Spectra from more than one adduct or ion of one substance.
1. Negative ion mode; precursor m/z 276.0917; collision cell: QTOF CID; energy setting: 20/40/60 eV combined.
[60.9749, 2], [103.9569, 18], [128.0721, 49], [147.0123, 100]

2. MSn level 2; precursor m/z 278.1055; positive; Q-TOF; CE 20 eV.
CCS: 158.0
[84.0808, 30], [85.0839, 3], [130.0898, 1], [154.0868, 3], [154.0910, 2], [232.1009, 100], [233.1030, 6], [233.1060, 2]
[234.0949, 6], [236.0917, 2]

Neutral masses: 277.0990 from 276.0917 as [M-H]-; 277.0982 from 278.1055 as [M+H]+.
Neutral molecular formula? C11H19NO5S
Annotated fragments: from the [M+H]+ precursor, 232.1009 C10H18NO3S+, 84.0808 C5H10N+
Structure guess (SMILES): CC(C)S(=O)(=O)CC(=O)N1CCCC1(C)C(=O)O
What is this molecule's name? 2-methyl-1-[2-(propane-2-sulfonyl)acetyl]pyrrolidine-2-carboxylic acid
